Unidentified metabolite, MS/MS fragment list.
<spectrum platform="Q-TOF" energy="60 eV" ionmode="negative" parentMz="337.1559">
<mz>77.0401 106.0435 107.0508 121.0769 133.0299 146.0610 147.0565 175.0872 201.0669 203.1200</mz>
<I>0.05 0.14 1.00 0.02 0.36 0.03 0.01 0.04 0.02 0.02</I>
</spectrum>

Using [M-H]-, the arithmetic 337.1559 + 1.0073 gives 338.1632 Da for M.
formula_candidates=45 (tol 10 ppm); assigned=C20H22N2O3; error=+0.4 ppm; rdbe=11
Annotated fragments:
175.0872 C10H11N2O-, loss of C10H10O2
133.0299 C8H5O2-, loss of C12H16N2O
107.0508 C7H7O-, loss of C13H14N2O2
106.0435 C7H6O-, loss of C13H15N2O2
77.0401 C6H5-, loss of C14H16N2O3
Putative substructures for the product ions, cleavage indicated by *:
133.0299 *C(=O)Cc1ccccc1O
107.0508 *Cc1ccccc1O
106.0435 *Cc1ccccc1O
Conclusion: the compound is O=C(Cc1ccccc1O)NCc1cccc(NC(=O)C2CCC2)c1, formula C20H22N2O3.
